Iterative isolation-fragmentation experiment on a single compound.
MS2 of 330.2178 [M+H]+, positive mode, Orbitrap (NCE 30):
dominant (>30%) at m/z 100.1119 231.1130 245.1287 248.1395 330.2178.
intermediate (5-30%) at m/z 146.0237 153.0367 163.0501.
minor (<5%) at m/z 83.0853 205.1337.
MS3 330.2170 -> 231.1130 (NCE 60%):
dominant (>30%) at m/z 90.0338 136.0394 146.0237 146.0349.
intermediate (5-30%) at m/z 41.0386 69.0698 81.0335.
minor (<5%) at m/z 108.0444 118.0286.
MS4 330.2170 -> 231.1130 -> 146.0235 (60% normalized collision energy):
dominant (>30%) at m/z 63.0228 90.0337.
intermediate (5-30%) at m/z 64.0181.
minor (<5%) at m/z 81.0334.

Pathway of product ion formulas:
C19H28N3O2+ -(C6H13N)-> C13H15N2O2+ -(C5H11N)-> C8H4NO2+
1. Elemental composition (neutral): C19H27N3O2
2. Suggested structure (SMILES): O=C(Nc1cccc(C(=O)N2CCCCC2)c1)NC1CCCCC1
